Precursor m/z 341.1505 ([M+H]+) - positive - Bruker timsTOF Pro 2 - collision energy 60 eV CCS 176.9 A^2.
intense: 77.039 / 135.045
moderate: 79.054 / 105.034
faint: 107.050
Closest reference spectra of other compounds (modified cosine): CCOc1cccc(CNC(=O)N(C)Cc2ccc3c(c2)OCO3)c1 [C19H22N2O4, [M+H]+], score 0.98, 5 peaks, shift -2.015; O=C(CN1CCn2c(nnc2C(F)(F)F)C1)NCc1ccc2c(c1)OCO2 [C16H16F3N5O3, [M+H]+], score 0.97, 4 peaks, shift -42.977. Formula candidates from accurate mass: C19H20N2O4 (+2.7 ppm), C17H22F2N2OS (+3.3 ppm), C12H17FN8O3 (+7.2 ppm); 63 CHNOPSFCl formulas within 10 ppm. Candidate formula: C19H20N2O4. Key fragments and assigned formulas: 135.045 C8H7O2+, 105.034 C7H5O+, 79.054 C6H7+, 77.039 C6H5+. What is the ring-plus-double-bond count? 11. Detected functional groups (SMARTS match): urea; benzene ring. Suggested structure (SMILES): O1COc2ccc(CN(C)C(=O)NCC3Cc4ccccc4O3)cc21.
